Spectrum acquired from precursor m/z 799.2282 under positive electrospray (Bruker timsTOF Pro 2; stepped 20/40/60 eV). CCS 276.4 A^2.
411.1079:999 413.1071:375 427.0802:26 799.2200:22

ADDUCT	[2M+Na]+
NEUTRAL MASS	388.1190
FORMULA	C20H21ClN2O4
FRAGMENTS	411.1079 C20H21ClN2NaO4+
